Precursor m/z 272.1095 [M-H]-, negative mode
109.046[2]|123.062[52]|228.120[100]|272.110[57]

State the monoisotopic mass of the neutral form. 273.1165
Candidate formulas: C16H16FNO2 (+1.0 ppm), C6H14F3N7O2 (+2.4 ppm), C19H15NO (+5.2 ppm), C9H21FNO5P (+9.7 ppm); 23 CHNOPSFCl formulas within 10 ppm
Empirical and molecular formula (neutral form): C16H16FNO2
Which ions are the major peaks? 228.120 C15H15FN-; 123.062 C8H8F-
Elucidated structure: Cc1cc(CNCc2ccc(C(=O)O)cc2)ccc1F
Instrument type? Bruker timsTOF Pro 2
Collision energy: 20 eV
CCS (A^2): 176.4
